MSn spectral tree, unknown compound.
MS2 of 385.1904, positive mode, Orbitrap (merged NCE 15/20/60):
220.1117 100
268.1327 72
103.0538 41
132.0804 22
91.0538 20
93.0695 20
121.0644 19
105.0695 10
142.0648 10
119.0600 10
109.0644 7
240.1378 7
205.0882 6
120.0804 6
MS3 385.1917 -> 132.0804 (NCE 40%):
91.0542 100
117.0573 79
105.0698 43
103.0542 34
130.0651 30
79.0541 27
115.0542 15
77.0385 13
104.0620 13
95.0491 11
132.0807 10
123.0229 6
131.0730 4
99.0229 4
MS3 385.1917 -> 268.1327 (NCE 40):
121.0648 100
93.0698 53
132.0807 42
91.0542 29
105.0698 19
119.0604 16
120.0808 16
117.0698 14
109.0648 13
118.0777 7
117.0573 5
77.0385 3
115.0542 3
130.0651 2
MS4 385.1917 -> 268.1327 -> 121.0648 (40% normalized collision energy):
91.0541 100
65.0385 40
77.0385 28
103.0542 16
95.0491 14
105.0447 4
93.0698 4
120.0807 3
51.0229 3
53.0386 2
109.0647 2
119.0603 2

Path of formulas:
C25H25N2O2+ -(C16H15NO2)-> C9H10N+
C25H25N2O2+ -(C8H7N)-> C17H18NO2+ -(C9H9NO)-> C8H9O+
Question: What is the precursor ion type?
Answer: [M+H]+
Question: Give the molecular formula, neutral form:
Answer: C25H24N2O2
Question: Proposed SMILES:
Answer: Cc1ccc(OCC(=O)NCC(c2ccccc2)c2c[nH]c3ccccc23)cc1
Question: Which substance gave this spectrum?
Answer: N-[2-(1H-indol-3-yl)-2-phenylethyl]-2-(4-methylphenoxy)acetamide
